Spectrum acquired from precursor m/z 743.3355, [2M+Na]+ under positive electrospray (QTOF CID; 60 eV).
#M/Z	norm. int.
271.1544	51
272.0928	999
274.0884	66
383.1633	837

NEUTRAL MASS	360.1719
FORMULA	C16H28N2O5S
SMILES	CCCCS(=O)(=O)N1CCC(C(=O)N2CCCCC2C(=O)O)CC1
